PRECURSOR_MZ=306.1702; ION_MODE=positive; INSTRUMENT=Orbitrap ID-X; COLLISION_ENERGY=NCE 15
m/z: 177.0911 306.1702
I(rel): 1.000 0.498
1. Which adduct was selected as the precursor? [M+H]+
2. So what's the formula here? C17H23NO4
3. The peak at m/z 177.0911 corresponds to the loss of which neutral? C6H11NO2
4. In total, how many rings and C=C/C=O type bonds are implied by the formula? 7
5. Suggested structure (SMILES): CC(C)(C(=O)NC1CCOCC1)c1ccc2c(c1)OCCO2
